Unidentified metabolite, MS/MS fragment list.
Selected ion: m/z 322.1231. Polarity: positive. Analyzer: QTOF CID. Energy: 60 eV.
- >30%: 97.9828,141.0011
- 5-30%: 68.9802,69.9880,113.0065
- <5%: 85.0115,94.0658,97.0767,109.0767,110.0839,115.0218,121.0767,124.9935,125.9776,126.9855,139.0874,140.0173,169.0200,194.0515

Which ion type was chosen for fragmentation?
[M+H]+
State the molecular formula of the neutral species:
C15H19N3O3S
Any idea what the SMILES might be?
COc1csc(C(=O)N2CCOCC2c2c(C)n[nH]c2C)c1
